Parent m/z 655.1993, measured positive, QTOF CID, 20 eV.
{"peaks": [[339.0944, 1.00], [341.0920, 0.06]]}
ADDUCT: [2M+Na]+
NEUTRAL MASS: 316.1046
FORMULA: C17H17FN2OS
PRECURSOR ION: C34H34F2N4NaO2S2+
